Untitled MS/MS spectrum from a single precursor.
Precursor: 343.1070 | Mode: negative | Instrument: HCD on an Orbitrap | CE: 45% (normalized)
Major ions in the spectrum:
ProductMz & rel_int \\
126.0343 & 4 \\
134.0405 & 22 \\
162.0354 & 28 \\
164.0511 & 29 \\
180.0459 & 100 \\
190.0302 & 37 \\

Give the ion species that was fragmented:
[M-H]-
Neutral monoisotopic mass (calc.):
344.1148
Precursor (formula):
C16H15F4N2O2-
Dominant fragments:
134.0405 C8H5FN-; 126.0343 C9H4N-
Suggest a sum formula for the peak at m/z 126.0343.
C9H4N-
Fragment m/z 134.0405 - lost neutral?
C8H10F3NO2
Write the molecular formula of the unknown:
C16H16F4N2O2
In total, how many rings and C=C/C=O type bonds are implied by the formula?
8
Predicted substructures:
amide; lactam; benzene ring; piperidine; trifluoromethyl; aryl fluoride
Give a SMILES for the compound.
c12ccc(F)cc1C(CC(=O)N1CCCC(C(F)(F)F)C1)C(=O)N2
